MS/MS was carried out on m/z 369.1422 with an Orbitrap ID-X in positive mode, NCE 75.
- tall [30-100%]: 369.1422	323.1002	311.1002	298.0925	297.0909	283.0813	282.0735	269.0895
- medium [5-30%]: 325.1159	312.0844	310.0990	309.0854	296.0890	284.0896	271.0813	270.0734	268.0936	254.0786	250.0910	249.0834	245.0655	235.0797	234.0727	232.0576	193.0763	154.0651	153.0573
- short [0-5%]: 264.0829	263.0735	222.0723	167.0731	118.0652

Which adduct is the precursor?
[M+H]+
Predicted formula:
C21H18F2N2O2
Deduce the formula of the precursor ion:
C21H19F2N2O2+
Product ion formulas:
323.1002 C19H13F2N2O+, 311.1002 C18H13F2N2O+, 298.0925 C17H12F2N2O+, 282.0735 C17H10F2NO+, 269.0895 C16H11F2N2+
Q: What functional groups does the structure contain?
phenol, aniline nitrogen, benzene ring, pyridine, morpholine, aryl fluoride
Annotated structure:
Oc1c(F)cc(-c2cnccc2-c2ccc(N3CCOCC3)cc2)cc1F
